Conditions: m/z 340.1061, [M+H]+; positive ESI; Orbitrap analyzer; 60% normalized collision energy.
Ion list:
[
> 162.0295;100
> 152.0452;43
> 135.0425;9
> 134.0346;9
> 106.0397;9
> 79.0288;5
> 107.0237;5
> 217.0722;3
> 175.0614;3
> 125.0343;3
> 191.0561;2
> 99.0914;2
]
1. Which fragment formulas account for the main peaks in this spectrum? 162.0295 C7H4N3O2+, 135.0425 C6H5N3O+, 134.0346 C6H4N3O+
2. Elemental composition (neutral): C13H17N5O4S
3. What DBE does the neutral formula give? 8
4. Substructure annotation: amide, sulfonamide, pyridine, piperazine, imidazole
5. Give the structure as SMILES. CC1CN(C(=O)c2cnc3[nH]c(=O)[nH]c3c2)CCN1S(C)(=O)=O
